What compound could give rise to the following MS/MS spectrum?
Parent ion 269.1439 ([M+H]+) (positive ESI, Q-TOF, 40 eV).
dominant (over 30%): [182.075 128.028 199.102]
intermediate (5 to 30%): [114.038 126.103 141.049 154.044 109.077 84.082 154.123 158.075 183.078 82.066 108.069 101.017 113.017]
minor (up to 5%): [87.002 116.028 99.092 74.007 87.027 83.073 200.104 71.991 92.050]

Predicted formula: C12H20N4OS. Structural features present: amide, aniline nitrogen, piperidine. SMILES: CCCC(=O)NC1CCCN(c2nc(C)ns2)C1.
